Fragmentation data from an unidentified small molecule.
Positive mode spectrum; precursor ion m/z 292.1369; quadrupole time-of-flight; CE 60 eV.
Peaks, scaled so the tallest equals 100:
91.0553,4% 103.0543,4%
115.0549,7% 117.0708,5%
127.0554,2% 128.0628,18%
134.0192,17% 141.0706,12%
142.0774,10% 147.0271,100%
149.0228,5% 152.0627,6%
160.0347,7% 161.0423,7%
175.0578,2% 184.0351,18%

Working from [M+H]+: M = 292.1369 - 1.0073 = 291.1296 Da.
10 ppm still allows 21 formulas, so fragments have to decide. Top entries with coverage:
C10H20F3NO5 +0.9 ppm, 53%
C16H21NO2S +1.1 ppm, 98%
C13H19F2NO4 +4.8 ppm, 54%
C9H18FN7OS +6.4 ppm, 50%
Best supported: C16H21NO2S, mass error +1.1 ppm, RDBE 7.
Product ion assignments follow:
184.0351 C12H8S+, loss of C4H14NO2
161.0423 C10H9S+, loss of C6H13NO2
160.0347 C10H8S+, loss of C6H14NO2
147.0271 C9H7S+, loss of C7H15NO2
134.0192 C8H6S+, loss of C8H16NO2
The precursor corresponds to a C16H21NO2S species with structure C(O)C(C)(C)NC(=O)CCCc1csc2ccccc12.
